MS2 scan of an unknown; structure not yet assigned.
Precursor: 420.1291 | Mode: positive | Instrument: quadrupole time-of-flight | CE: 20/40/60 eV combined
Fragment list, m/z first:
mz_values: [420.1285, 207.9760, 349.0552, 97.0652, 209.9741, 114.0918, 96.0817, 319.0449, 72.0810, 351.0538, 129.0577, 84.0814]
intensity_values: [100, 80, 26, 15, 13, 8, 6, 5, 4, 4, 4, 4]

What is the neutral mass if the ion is [M+H]+? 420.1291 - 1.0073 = 419.1218 Da.
Elemental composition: C20H26BrN3O2, +2.3 ppm, RDBE 9.
Annotated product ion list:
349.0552 C16H18BrN2O2+, loss of pyrrolidine (C4H9N)
319.0449 C15H16BrN2O+, loss of C5H11NO
207.9760 C9H7BrN+, loss of C11H20N2O2
114.0918 C6H12NO+, loss of C14H15BrN2O
97.0652 C6H9O+, loss of C14H18BrN3O
96.0817 C6H10N+, loss of C14H17BrN2O2
72.0810 C4H10N+, loss of C16H17BrN2O2
Top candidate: 2-(4-bromo-1H-indol-3-yl)-N-{[4-(pyrrolidin-1-yl)oxan-4-yl]methyl}acetamide, C20H26BrN3O2, SMILES O=C(Cc1c[nH]c2cccc(Br)c12)NCC1(N2CCCC2)CCOCC1
